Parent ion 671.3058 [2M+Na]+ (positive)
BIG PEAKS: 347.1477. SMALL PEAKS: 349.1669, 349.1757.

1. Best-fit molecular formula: C18H20N4O2
2. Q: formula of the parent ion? C36H40N8NaO4+
3. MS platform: Bruker timsTOF Pro 2
4. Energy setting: 40 eV
5. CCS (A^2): 268.9
